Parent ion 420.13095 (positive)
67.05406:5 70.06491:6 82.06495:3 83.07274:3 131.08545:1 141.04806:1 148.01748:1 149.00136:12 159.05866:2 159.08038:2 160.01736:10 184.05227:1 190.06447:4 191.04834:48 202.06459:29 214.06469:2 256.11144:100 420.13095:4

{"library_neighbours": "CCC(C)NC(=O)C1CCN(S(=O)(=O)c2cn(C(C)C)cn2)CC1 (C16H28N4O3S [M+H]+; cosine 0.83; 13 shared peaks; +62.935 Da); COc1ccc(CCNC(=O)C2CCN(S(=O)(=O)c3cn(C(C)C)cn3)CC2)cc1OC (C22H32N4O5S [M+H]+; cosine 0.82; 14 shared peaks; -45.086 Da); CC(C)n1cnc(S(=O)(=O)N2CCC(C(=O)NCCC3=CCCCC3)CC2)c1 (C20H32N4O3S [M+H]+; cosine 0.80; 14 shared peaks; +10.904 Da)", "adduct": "[M+H]+", "candidate_formulas": "C15H22ClF4N3O4 (+0.4 ppm), C16H20F3N5O3S (-0.5 ppm), C13H21N7O7S (+3.2 ppm); 95 CHNOPSFCl formulas within 5 ppm", "formula": "C16H20F3N5O3S", "fragments": "256.11144 C11H18N3O2S+; 202.06459 C7H12N3O2S+; 190.06447 C6H12N3O2S+; 160.01736 C4H6N3O2S+; 83.07274 C5H9N+; 82.06495 C5H8N+; 70.06491 C4H8N+; 67.05406 C5H7+", "smiles": "C1(Oc2nccc(C(F)(F)F)n2)CCN(S(=O)(=O)c2cn(C(C)C)cn2)CC1", "instrument": "Orbitrap ID-X", "collision_energy": "stepped or merged NCE 20/30/60"}
